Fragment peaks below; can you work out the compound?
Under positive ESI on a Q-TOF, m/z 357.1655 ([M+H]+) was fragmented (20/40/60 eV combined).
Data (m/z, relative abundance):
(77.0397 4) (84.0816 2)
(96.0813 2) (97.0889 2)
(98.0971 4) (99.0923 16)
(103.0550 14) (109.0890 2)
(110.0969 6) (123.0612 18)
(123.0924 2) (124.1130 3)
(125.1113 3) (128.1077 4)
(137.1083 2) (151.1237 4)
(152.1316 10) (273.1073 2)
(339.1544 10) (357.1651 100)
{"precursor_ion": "C17H26FN2O3S+", "formula": "C17H25FN2O3S", "name": "2-{4-[2-(4-fluorophenyl)ethanesulfonyl]piperazin-1-yl}cyclopentan-1-ol", "smiles": "O=S(=O)(CCc1ccc(F)cc1)N1CCN(C2CCCC2O)CC1"}
